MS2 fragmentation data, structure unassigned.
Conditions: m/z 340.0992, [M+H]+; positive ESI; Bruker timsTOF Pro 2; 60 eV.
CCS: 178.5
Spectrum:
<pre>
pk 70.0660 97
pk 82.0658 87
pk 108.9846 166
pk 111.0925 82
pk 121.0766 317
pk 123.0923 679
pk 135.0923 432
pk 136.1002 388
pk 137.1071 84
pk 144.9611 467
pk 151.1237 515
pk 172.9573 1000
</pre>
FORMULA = C16H19Cl2N3O
RDBE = 8
SMILES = C(=O)(NCc1c(CC)nn(C)c1CC)c1c(Cl)cccc1Cl
